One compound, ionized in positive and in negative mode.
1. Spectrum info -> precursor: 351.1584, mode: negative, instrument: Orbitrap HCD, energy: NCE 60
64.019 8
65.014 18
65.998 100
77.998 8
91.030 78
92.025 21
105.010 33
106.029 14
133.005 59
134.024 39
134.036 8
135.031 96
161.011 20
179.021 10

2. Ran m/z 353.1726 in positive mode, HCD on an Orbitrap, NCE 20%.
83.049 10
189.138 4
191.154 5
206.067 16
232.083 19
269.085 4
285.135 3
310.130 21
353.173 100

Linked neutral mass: 352.1657 from 351.1584 as [M-H]-, 352.1653 from 353.1726 as [M+H]+
FORMULA	C18H20N6O2
FRAGMENTS	from the [M+H]+ precursor, 310.130 C16H16N5O2+, 232.083 C10H10N5O2+, 206.067 C8H8N5O2+, 191.154 C12H19N2+, 83.049 C5H7O+
SMILES	Cc1cccc(N2CCN(C(=O)c3[nH]nc4c(=O)[nH]cnc34)CC2)c1C
